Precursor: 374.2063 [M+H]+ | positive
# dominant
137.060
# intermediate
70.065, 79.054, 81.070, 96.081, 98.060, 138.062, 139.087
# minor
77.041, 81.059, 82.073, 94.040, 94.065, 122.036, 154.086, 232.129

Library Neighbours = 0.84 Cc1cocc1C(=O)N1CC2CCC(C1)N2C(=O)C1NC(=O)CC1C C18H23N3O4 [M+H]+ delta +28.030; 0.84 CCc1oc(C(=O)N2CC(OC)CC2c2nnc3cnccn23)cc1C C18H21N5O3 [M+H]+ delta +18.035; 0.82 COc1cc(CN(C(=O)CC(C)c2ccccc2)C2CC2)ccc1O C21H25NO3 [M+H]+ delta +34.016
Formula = C20H27N3O4
Precursor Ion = C20H28N3O4+
Smiles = CCc1oc(C(=O)N2CC3CCC2CN3C(=O)C2CCCC(=O)N2)cc1C
Name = (6R)-6-[5-(5-ethyl-4-methylfuran-2-carbonyl)-2,5-diazabicyclo[2.2.2]octane-2-carbonyl]piperidin-2-one
Instrument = Bruker timsTOF Pro 2
Collision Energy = 60 eV
Ccs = 183.8
